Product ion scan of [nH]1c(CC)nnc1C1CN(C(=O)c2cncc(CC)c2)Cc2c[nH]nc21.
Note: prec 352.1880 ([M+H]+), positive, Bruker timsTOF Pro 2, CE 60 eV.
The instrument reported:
77.039 33 C6H5+
79.055 20
80.050 19 C5H6N+
92.050 35 C6H6N+
105.045 33 C6H5N2+
106.066 88 C7H8N+
107.065 16
118.053 16 C7H6N2+
119.061 32 C7H7N2+
120.058 26 C6H6N3+
130.041 23 C7H4N3+
159.080 32
174.103 24
175.099 78 C9H11N4+
185.083 22 C10H9N4+
202.110 100 C10H12N5+
Collision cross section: 186.5
